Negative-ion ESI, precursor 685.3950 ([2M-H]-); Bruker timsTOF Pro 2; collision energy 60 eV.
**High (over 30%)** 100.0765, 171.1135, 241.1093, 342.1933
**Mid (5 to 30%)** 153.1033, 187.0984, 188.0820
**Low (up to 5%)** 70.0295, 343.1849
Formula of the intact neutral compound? C18H25N5O2
Determine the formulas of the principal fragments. 342.1933 C18H24N5O2-; 241.1093 C13H13N4O-; 187.0984 C10H11N4-; 171.1135 C8H15N2O2-; 153.1033 C8H13N2O-; 100.0765 C5H10NO-
Putative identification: 2,2-dimethyl-N-(2-{[(5-methyl-1H-1,2,4-triazol-3-yl)(phenyl)methyl]carbamoyl}ethyl)propanamide
Annotated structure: Cc1nc(C(NC(=O)CCNC(=O)C(C)(C)C)c2ccccc2)n[nH]1
